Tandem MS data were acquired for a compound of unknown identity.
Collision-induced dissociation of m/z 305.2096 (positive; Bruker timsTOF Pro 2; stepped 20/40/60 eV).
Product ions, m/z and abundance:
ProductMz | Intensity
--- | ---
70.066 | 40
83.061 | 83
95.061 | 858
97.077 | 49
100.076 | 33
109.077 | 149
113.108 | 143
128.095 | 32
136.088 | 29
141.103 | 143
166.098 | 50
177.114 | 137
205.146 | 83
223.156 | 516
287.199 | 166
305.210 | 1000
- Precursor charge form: [M+H]+
- What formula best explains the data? C15H24N6O
- Annotated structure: Cn1ccnc1CN1CCN(Cc2nccn2C)CC(O)C1
- Identified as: 1,4-bis[(1-methyl-1H-imidazol-2-yl)methyl]-1,4-diazepan-6-ol
